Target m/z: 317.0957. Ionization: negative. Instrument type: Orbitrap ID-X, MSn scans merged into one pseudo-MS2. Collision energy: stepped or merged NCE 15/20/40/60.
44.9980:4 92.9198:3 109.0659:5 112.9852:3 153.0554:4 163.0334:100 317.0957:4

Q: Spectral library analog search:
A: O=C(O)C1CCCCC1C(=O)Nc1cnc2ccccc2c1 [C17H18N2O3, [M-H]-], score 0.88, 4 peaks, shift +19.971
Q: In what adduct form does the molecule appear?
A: [M-H]-
Q: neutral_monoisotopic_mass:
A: 318.1038
Q: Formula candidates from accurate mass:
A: C17H11FN6 (+0.2 ppm), C19H14F4 (-0.6 ppm), C16H18N2O3S (-2.6 ppm), C16H21ClF2S (+2.9 ppm), C16H15F5O (-4.2 ppm); 34 CHNOPSFCl formulas within 5 ppm
Q: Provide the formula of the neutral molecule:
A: C16H18N2O3S
Q: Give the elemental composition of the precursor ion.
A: C16H17N2O3S-
Q: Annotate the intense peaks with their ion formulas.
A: 163.0334 C8H7N2S-, 109.0659 C7H9O-, 44.9980 CHO2-
Q: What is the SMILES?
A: C(=O)(Nc1nc2c(C)cccc2s1)C1CCCCC1C(=O)O
